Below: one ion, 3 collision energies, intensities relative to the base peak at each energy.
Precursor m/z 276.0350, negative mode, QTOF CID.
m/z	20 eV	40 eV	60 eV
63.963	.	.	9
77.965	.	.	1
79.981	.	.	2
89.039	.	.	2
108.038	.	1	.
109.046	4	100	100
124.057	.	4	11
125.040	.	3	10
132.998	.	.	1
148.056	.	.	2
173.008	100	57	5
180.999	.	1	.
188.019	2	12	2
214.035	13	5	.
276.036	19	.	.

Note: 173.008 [C7H6FO2S-] is the top peak at low CE, replaced by 109.046 [C7H6F-] once the energy is high.
Adduct	[M-H]-
Formula	C10H12FNO5S
Smiles	C(O)C(NS(=O)(=O)c1ccc(F)c(C)c1)C(=O)O
